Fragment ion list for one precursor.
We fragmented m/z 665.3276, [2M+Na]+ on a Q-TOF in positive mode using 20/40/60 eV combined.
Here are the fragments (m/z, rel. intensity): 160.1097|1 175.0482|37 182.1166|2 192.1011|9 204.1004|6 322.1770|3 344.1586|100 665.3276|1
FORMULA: C16H23N3O4
SMILES: Cc1cc(NC(=O)CCN2C(C(=O)O)CC3CCCCC32)no1
